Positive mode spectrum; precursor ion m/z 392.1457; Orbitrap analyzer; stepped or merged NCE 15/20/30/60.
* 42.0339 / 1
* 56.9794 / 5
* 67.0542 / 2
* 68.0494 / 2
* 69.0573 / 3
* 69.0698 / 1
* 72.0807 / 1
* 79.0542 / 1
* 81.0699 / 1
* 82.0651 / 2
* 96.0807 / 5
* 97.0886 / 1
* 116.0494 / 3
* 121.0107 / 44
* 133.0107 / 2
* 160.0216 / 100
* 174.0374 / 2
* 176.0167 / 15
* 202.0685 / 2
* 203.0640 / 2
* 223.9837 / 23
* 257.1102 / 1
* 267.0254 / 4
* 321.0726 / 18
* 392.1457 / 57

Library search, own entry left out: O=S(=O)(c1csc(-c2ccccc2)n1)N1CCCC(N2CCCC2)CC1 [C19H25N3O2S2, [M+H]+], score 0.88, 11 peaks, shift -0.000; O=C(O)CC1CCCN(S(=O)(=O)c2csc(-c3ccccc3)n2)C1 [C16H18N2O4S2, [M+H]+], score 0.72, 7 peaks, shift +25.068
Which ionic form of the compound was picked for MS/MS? [M+H]+
Formula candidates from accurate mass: C19H25N3O2S2 (-1.0 ppm), C13H22ClF4N5O2 (-3.6 ppm), C11H24ClF2N7O2S (+4.0 ppm); 58 CHNOPSFCl formulas within 5 ppm
Neutral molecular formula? C19H25N3O2S2
Assign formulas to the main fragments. 321.0726 C15H17N2O2S2+; 267.0254 C11H11N2O2S2+; 223.9837 C9H6NO2S2+; 160.0216 C9H6NS+; 96.0807 C6H10N+; 69.0573 C4H7N+
Elucidated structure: O=S(=O)(c1cnc(-c2ccccc2)s1)N1CCCC(N2CCCC2)CC1
